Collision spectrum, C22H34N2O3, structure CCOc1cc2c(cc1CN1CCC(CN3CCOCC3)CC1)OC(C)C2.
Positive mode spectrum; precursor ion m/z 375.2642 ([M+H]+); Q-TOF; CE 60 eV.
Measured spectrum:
# m/z (Th)	RA	assignment
77.039	15	C6H5+
91.055	100	C7H7+
103.055	15	C8H7+
105.070	18	C8H9+
107.086	12	C8H11+
117.071	26	C9H9+
119.050	39	C8H7O+
119.086	33	C9H11+
121.066	26	C8H9O+
135.081	23	C9H11O+
147.081	96	C10H11O+
163.076	54	C10H11O2+
Ion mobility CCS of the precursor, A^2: 201.2
